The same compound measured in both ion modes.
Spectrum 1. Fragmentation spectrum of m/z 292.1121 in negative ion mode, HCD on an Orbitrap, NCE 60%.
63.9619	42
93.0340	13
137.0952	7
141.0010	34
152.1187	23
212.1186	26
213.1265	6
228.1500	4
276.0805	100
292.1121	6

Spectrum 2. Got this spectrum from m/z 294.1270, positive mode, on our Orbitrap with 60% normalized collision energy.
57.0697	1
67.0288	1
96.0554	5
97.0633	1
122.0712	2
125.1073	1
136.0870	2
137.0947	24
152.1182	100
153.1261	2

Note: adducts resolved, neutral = 293.1194 from 292.1121 as [M-H]-, 293.1197 from 294.1270 as [M+H]+.
So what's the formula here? C14H19N3O2S
Which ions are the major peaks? from the [M-H]- precursor, 276.0805 C13H14N3O2S-; 152.1187 C8H14N3-; 141.0010 C6H5O2S-; 137.0952 C7H11N3-; 63.9619 O2S-
What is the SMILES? Cn1nc(C(C)(C)C)cc1NS(=O)(=O)c1ccccc1
